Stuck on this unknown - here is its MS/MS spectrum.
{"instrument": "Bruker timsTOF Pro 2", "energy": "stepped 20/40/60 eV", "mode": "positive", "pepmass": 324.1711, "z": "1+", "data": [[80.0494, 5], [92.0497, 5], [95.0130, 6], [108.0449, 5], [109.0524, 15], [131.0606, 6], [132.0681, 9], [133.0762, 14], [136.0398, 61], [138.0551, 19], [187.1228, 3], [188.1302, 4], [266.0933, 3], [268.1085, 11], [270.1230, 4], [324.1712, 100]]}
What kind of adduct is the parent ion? [M+H]+. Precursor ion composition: C19H22N3O2+. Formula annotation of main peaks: 268.1085 C15H14N3O2+, 138.0551 C7H8NO2+, 136.0398 C7H6NO2+, 133.0762 C8H9N2+, 132.0681 C8H8N2+, 131.0606 C8H7N2+, 109.0524 C6H7NO+, 108.0449 C6H6NO+. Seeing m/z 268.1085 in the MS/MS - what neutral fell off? C4H8. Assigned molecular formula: C19H21N3O2. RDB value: 11. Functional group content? amide, aniline nitrogen, benzene ring, pyridine. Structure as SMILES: Cn1cc(C(=O)N2CCN(CC3CC3)c3ccccc32)ccc1=O.
